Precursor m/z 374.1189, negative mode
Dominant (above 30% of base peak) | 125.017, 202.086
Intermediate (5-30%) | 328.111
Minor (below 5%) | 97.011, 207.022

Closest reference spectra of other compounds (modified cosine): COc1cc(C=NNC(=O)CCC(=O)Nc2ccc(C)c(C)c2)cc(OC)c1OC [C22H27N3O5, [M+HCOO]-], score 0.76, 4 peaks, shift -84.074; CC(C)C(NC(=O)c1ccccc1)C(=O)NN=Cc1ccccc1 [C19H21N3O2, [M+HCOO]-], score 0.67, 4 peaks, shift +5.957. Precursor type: [M+HCOO]-. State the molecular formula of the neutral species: C17H19N3O2S. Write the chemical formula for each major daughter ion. 328.111 C17H18N3O2S-. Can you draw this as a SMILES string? Cc1ccc(NC(=O)CCC(=O)NN=Cc2cccs2)cc1C. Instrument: Orbitrap ID-X. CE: NCE 20%.
